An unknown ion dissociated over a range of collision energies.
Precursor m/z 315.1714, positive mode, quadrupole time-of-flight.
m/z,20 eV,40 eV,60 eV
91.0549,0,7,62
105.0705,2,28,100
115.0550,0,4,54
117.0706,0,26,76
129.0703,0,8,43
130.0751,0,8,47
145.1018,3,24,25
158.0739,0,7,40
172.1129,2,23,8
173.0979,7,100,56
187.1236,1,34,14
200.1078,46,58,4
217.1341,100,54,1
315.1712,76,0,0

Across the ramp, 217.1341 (C13H17N2O+) is the base peak at the low end and 105.0705 (C8H9+) at the high end.
ADDUCT	[M+H]+
FORMULA	C18H22N2O3
SMILES	Cc1ccc(C2(c3noc(C4CCCO4)n3)CCOCC2)cc1
